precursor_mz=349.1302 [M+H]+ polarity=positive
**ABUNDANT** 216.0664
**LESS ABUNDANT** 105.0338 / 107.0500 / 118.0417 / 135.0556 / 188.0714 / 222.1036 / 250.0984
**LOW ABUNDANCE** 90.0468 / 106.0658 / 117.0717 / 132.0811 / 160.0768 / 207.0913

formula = C19H16N4O3
smiles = O=C(Nc1cccc2cn[nH]c12)c1ccc(CN2C(=O)CCC2=O)cc1
name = 4-[(2,5-dioxopyrrolidin-1-yl)methyl]-N-(1H-indazol-7-yl)benzamide
instrument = Bruker timsTOF Pro 2
collision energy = 40 eV
ccs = 182.9
